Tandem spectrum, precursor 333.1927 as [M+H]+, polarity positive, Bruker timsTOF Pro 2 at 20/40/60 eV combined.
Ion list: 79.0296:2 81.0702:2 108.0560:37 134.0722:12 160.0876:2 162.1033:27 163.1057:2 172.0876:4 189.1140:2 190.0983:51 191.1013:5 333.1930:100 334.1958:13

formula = C17H24N4O3
groups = carboxylic acid; amide; aniline nitrogen; piperidine
smiles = O=C(O)C1CCCC(NC(=O)C2CCN(c3cnccn3)CC2)C1
